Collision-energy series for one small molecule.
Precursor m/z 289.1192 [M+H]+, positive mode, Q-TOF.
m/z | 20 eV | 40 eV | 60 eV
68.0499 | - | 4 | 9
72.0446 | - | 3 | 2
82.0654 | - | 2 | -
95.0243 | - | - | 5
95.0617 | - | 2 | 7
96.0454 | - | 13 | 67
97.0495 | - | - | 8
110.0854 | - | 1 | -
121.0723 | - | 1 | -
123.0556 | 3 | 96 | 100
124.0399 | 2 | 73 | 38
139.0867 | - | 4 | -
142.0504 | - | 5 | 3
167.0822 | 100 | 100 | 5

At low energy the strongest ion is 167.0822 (C8H11N2O2+), but at high energy 123.0556 (C6H7N2O+) outgrows it.
FRAGMENTS: 167.0822 C8H11N2O2+; 124.0399 C6H6NO2+; 123.0556 C6H7N2O+; 96.0454 C5H6NO+
FORMULA: C15H16N2O4
SMILES: C(=O)(c1coc(CC)n1)N1CCOc2cc(O)ccc2C1
